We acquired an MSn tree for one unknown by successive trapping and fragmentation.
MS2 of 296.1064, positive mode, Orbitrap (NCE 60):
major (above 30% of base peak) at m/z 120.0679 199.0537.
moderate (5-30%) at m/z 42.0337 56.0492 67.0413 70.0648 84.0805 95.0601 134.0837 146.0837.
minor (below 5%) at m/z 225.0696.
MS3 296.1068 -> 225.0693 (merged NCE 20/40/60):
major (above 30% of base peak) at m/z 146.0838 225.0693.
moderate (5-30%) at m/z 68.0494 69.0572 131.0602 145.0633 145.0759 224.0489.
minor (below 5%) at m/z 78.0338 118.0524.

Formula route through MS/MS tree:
C13H18N3O3S+ -(C3H5NO)-> C10H13N2O2S+
Adduct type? [M+H]+. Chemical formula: C13H17N3O3S. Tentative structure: n1cc(S(C)(=O)=O)ccc1N1CCN(C2CC2)C(=O)C1.
